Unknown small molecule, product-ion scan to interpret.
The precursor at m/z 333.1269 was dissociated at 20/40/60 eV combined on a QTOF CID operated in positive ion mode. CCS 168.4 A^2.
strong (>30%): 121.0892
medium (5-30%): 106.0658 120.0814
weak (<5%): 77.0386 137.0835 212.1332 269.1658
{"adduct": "[M+H]+", "formula": "C17H20N2O3S", "smiles": "CC(=O)Nc1cc(S(=O)(=O)Nc2ccc(C)cc2C)ccc1C"}
